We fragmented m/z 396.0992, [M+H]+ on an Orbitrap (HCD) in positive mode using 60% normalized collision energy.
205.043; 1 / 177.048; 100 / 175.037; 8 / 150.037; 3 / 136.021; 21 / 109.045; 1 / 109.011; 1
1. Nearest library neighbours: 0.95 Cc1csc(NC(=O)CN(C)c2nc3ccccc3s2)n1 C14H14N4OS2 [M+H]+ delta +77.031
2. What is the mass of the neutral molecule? 395.0915
3. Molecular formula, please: C18H16F3N3O2S
4. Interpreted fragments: 177.048 C9H9N2S+, 175.037 C8H6F3O+, 136.021 C7H6NS+
5. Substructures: amide, benzene ring, thiazole, trifluoromethyl
6. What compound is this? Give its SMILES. CN(CC(=O)NCc1ccc(OC(F)(F)F)cc1)c1nc2ccccc2s1
